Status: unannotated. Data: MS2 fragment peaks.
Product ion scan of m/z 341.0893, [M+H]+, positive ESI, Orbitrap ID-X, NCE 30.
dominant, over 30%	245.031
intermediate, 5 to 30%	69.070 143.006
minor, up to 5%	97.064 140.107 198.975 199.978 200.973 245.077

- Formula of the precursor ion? C16H19ClFN2OS+
- Interpret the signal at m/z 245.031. C10H11ClFN2S+
- What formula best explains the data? C16H18ClFN2OS
- Anyone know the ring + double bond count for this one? 8
- Which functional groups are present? amide; thioether; benzene ring; aryl fluoride; aryl chloride
- Write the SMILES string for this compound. O=C(C1CCCC1)N1CCN=C1SCc1c(F)cccc1Cl
